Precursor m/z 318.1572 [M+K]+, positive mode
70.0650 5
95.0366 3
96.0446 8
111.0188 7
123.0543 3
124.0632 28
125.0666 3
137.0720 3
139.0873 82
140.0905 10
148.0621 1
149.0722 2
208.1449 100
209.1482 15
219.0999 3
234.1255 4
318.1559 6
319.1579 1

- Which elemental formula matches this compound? C15H25N3O2
- Peak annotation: 234.1255 C12H21KNO+; 208.1449 C11H18N3O+; 139.0873 C7H11N2O+; 124.0632 C6H8N2O+; 96.0446 C5H6NO+; 95.0366 C5H5NO+; 70.0650 C4H8N+
- Which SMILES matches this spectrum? OC(CN1CCCC2(CCOCC2)C1)Cn1cccn1
- Exam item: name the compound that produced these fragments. 1-{9-oxa-2-azaspiro[5.5]undecan-2-yl}-3-(1H-pyrazol-1-yl)propan-2-ol
- Instrument: Bruker timsTOF Pro 2
- CE: stepped 20/40/60 eV
- CCS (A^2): 164.7
